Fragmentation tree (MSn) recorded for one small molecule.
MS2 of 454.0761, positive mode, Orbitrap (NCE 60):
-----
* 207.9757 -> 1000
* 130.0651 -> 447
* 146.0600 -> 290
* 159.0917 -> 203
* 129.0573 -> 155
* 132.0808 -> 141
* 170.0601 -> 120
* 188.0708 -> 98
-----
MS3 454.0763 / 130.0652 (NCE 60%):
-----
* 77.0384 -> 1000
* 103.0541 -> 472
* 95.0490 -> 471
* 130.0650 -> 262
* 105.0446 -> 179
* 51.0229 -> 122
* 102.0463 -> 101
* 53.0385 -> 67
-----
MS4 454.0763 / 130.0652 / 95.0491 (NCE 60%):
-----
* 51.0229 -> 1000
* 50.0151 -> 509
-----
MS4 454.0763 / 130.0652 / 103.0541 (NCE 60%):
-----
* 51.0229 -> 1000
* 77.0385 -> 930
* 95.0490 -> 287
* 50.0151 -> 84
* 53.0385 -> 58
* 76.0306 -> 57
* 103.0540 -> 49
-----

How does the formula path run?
C22H21BrN3O3+, minus C13H13BrN2O3 gives C9H8N+, minus CHN gives C8H7+
Precursor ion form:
[M+H]+
Best-fit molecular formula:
C22H20BrN3O3
Identify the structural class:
Organic acids and derivatives / Carboxylic acids and derivatives
Give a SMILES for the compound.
O=C(CCn1ccc2ccc(Br)cc21)NC(Cc1c[nH]c2ccccc12)C(=O)O
